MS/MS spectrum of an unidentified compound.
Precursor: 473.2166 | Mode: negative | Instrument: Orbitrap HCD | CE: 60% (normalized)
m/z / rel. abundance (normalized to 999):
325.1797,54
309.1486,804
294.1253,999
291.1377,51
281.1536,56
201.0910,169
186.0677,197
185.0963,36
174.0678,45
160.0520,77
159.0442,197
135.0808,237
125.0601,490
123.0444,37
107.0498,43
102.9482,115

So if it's [M-H]-, the molecule itself is 473.2166 + 1.0073 = 474.2239 Da.
101 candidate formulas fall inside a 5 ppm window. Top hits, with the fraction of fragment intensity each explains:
C19H31FN6O7 +0.1 ppm, 95%
C27H35FO4S -0.3 ppm, 97%
C22H36ClFN4O2S +1.5 ppm, 95%
C30H34O3S +2.1 ppm, 97%
C26H34O8 -3.1 ppm, 97%
Rather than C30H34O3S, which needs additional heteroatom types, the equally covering C26H34O8 is selected (-3.1 ppm, RDBE 10).
What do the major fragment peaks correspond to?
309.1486 C20H21O3-, loss of C6H12O5
294.1253 C19H18O3-, loss of C7H15O5
281.1536 C19H21O2-, loss of C7H12O6
201.0910 C13H13O2-, loss of C13H20O6
186.0677 C12H10O2-, loss of C14H23O6
160.0520 C10H8O2-, loss of C16H25O6
159.0442 C10H7O2-, loss of C16H26O6
135.0808 C9H11O-, loss of C17H22O7
125.0601 C7H9O2-, loss of C19H24O6
Substructure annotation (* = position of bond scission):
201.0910 *C(O)C1C(*)CC(C)C2=CC(=O)C=CC21C
135.0808 *C(C)C1=CC(=O)C=CC1(*)C
Assigned: Methylprednisolone hemisuccinate / C26H34O8 / CC1CC2C(C(O)CC3(C)C2CCC3(O)C(=O)COC(=O)CCC(=O)O)C2(C)C=CC(=O)C=C12
